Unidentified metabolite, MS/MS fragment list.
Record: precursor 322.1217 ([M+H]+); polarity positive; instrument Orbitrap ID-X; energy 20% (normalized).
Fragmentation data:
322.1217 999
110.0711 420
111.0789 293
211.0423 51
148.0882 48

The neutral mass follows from [M+H]+ as 322.1217 - 1.0073 = 321.1144 Da.
Of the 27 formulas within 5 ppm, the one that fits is C15H19N3O3S (-0.9 ppm, RDBE 8).
The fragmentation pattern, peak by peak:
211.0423 C10H11O3S+, loss of C5H9N3
148.0882 C10H12O+, loss of C5H8N3O2S
111.0789 C5H9N3+, loss of C10H11O3S
110.0711 C5H8N3+, loss of C10H12O3S
Structure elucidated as CN(c1ccn(C)n1)S(=O)(=O)c1ccc2c(c1)CC(C)(C)O2; its formula is C15H19N3O3S.
